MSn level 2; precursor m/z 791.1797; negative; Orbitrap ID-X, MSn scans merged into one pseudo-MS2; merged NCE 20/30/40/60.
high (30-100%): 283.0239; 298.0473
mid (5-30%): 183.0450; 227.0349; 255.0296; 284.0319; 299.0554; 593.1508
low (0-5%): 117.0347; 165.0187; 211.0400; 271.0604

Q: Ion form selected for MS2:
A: [M+Cl]-
Q: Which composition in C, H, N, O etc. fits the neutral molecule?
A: C33H40O20
Q: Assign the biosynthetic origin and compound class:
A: Shikimates and Phenylpropanoids > Flavonoids > Flavonols
Q: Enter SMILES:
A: COc1cc(O)c2c(=O)c(OC3OC(CO)C(O)C(O)C3OC3OCC(O)(CO)C3O)c(-c3ccc(OC4OC(CO)C(O)C(O)C4O)cc3)oc2c1
Q: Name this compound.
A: Complanatoside b
